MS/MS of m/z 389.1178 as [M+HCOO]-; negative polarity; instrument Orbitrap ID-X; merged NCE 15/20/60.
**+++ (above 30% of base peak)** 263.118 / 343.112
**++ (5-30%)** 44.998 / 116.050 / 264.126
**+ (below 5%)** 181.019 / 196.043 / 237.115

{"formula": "C18H20N2O3S", "smiles": "CCc1ccc(NC(=O)c2ccc3c(c2)CCN3S(C)(=O)=O)cc1"}
